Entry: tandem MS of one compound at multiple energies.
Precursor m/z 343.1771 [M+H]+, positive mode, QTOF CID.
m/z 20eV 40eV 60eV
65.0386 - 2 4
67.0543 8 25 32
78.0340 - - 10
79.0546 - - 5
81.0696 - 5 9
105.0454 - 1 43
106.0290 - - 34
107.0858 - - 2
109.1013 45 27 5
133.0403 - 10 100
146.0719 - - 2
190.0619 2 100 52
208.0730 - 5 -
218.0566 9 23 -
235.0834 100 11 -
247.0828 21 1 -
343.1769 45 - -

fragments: 247.0828 C11H11N4O3+; 235.0834 C10H11N4O3+; 218.0566 C10H8N3O3+; 190.0619 C9H8N3O2+; 109.1013 C8H13+; 78.0340 C5H4N+; 67.0543 C5H7+
formula: C18H22N4O3
smiles: Cn1c(=O)c2ccc(C(=O)NCCC3=CCCCC3)nc2n(C)c1=O
